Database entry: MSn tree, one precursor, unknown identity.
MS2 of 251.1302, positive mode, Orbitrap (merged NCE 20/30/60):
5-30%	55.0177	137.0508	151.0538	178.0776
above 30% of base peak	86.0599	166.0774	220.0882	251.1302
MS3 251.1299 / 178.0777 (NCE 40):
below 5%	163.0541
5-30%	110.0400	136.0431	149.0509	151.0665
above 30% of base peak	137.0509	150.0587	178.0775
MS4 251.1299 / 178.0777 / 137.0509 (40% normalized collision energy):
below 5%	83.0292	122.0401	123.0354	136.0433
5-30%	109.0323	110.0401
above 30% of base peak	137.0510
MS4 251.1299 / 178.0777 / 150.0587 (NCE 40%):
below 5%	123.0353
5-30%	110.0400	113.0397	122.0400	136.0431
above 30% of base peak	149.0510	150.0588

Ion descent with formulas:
C12H16FN4O+, minus C3H7NO gives C9H9FN3+, minus C2H3N gives C7H6FN2+
C12H16FN4O+, minus C3H7NO gives C9H9FN3+, minus CH2N gives C8H7FN2+
PRECURSOR_TYPE: [M+H]+. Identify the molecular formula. C12H15FN4O. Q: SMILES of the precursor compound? O=C(CCNc1nc2ccc(F)cc2n1C)NC. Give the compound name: 3-[(6-fluoro-1-methyl-1H-1,3-benzodiazol-2-yl)amino]-N-methylpropanamide.
